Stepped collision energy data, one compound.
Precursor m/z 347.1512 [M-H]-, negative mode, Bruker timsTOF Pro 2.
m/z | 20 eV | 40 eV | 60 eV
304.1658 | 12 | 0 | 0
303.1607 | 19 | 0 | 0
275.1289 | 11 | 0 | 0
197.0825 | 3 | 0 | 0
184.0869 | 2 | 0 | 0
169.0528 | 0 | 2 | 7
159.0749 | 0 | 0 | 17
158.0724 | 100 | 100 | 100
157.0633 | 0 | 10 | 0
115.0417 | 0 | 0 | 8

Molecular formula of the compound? C20H20N4O2. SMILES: Cc1ccccc1C(C(=O)O)N1CCn2c(nnc2-c2ccccc2)C1.
